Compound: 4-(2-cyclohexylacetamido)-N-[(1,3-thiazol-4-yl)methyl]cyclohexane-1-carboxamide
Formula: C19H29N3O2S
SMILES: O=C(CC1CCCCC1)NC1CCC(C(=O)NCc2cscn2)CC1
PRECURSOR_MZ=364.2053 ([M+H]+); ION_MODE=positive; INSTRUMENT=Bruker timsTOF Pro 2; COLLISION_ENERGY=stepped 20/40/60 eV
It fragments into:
Peak m/z | rel_int | assignment
364.2067 | 78 | C19H30N3O2S+
346.1959 | 4 | C19H28N3OS+
250.1813 | 13 | C15H24NO2+
240.1176 | 22 | C11H18N3OS+
223.0971 | 11 | 
222.1071 | 37 | C11H16N3S+
126.0924 | 100 | C7H12NO+
115.0336 | 32 | C4H7N2S+
98.0069 | 26 | C4H4NS+
97.1020 | 4 | C7H13+
83.0868 | 4 | C6H11+
81.0710 | 7 | C6H9+
CCS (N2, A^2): 190.3
